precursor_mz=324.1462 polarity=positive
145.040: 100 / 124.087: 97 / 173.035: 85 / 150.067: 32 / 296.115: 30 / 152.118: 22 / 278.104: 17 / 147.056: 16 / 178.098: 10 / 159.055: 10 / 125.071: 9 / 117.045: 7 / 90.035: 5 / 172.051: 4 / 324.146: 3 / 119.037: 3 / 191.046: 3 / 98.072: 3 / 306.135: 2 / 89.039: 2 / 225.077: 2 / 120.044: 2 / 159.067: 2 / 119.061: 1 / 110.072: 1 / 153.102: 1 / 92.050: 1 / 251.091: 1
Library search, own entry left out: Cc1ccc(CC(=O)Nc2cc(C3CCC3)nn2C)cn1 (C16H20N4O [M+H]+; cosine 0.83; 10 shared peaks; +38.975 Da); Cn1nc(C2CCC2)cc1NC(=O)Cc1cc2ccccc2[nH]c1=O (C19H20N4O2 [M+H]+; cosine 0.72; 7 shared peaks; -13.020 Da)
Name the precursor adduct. [M+H]+
Mass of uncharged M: 323.1382
Which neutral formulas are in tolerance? C14H18FN5O3 (-1.4 ppm), C17H17N5O2 (+2.2 ppm), C13H22FNO7 (+2.8 ppm), C9H21F4N5OS (-4.2 ppm), C9H22ClN9S (-5.6 ppm); 35 CHNOPSFCl formulas within 10 ppm
MolecularFormula: C17H17N5O2
Assigned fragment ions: 296.115 C15H14N5O2+; 173.035 C9H5N2O2+; 150.067 C7H8N3O+; 145.040 C8H5N2O+; 124.087 C6H10N3+
Which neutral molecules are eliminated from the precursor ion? C2H4 (ethylene) to 296.115
Identity: N-(3-cyclobutyl-1-methyl-1H-pyrazol-5-yl)-4-oxo-1,4-dihydrocinnoline-3-carboxamide
Can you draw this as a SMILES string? Cn1nc(C2CCC2)cc1NC(=O)c1n[nH]c2ccccc2c1=O
Instrument: Bruker timsTOF Pro 2
Which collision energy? 40 eV
Collision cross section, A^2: 181.4
